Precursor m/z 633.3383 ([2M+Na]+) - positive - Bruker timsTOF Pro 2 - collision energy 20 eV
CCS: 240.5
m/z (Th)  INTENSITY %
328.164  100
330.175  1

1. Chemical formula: C16H23N3O3
2. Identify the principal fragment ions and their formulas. 328.164 C16H23N3NaO3+
